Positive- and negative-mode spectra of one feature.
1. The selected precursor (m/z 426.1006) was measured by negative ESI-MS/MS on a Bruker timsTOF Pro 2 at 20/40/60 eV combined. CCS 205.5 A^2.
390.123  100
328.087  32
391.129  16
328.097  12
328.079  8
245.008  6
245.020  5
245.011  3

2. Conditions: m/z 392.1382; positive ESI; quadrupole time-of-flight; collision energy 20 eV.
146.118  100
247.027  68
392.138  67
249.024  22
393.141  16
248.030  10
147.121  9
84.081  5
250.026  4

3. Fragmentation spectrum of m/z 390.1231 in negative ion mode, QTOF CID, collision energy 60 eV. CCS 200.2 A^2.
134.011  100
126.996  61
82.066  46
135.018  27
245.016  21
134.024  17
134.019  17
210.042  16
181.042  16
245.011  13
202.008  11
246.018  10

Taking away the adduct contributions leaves 391.1312 from 426.1006 as [M+Cl]-, 391.1309 from 392.1382 as [M+H]+, 391.1304 from 390.1231 as [M-H]-.
- Elemental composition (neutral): C19H22ClN3O4
- Major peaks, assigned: from the [M-H]- precursor, 245.011 C12H6ClN2O2-, 202.008 C11H5ClNO-, 126.996 C6H4ClO-, 82.066 C5H8N-
- Proposed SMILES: O=C(Nc1ccnc(Oc2ccccc2Cl)c1)N1CCCC(OCCO)C1
